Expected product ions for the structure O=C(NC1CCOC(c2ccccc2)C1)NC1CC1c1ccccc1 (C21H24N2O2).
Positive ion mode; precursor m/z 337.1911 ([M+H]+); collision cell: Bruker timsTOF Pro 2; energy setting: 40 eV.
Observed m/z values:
>30%: 117.0703 [C9H9+] 128.0622 [C10H8+]
5-30%: 91.0544 [C7H7+] 115.0545 [C9H7+] 134.0969 [C9H12N+] 143.0863 [C11H11+]
<5%: 74.0604 [C3H8NO+] 127.0544 [C10H7+]
